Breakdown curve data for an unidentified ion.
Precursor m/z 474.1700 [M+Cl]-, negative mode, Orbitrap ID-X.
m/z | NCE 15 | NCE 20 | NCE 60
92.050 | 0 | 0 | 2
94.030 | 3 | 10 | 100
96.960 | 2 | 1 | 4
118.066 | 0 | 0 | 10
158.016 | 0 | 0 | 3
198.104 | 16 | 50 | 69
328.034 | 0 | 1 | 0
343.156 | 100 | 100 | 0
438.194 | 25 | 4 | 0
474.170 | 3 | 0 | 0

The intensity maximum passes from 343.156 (C21H19N4O-) at low energy to 94.030 (C5H4NO-) at high energy.
fragments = 438.194 C26H24N5O2-, 343.156 C21H19N4O-, 198.104 C12H12N3-, 94.030 C5H4NO-
formula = C26H25N5O2
smiles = C1CC1c1cc(NC(=O)NC(Cn2ccccc2=O)c2ccccc2)n(-c2ccccc2)n1
